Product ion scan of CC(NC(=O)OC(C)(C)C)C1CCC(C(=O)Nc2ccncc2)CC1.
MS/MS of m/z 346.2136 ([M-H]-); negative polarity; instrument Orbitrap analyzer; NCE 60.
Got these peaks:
41.998(9) <CNO->
93.045(100)
229.134(9) <C14H17N2O->
246.160(29) <C14H20N3O->
